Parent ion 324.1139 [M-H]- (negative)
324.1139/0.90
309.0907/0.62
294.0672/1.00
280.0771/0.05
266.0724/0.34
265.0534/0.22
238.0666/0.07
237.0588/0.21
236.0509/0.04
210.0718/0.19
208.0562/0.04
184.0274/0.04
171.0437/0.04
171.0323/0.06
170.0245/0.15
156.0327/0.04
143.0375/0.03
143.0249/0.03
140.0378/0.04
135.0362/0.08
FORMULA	C18H16FN3O2
PRECURSOR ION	C18H15FN3O2-
SMILES	COc1cc2c(cc1OC)Cc1c(Nc3cccc(F)c3)n[nH]c1-2
INSTRUMENT	Orbitrap ID-X, MSn scans merged into one pseudo-MS2
COLLISION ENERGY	stepped or merged NCE 20/30/40/60
